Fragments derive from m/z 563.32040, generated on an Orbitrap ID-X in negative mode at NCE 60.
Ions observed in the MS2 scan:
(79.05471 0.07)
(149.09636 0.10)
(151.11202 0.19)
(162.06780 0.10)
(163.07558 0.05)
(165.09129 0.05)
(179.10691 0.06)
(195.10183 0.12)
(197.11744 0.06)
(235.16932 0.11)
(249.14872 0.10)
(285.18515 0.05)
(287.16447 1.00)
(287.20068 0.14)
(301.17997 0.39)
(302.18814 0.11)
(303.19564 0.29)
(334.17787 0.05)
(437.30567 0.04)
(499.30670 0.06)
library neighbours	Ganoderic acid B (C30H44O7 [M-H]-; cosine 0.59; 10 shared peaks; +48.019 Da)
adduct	[M+HCOO]-
formula	C30H46O7
class	Lipids and lipid-like molecules > Prenol lipids
np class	Terpenoids > Triterpenoids > Lanostane, Tirucallane and Euphane triterpenoids
smiles	CC(CC(=O)CC(C)C1CC(O)C2(C)C3=C(C(=O)CC12C)C1(C)CCC(O)C(C)(C)C1CC3O)C(=O)O
name	Ganoderic Acid C2
